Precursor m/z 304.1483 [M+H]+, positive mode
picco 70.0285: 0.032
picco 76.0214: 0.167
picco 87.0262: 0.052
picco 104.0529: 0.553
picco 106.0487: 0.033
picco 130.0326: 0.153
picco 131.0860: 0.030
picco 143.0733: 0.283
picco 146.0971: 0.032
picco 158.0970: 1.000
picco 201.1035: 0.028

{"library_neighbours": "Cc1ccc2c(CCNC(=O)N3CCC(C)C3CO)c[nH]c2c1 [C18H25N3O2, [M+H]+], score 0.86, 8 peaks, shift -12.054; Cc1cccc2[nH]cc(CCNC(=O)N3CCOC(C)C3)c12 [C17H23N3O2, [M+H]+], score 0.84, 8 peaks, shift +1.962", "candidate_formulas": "C10H20F3N3O4 (+1.4 ppm), C16H21N3OS (+1.6 ppm), C11H21F4N3S (+5.9 ppm), C10H21ClF3N5 (-9.0 ppm); 28 CHNOPSFCl formulas within 10 ppm", "formula": "C16H21N3OS", "smiles": "Cc1cccc2[nH]cc(CCNC(=O)N3CCSCC3)c12", "instrument": "Bruker timsTOF Pro 2", "collision_energy": "40 eV", "ccs": "166.1"}
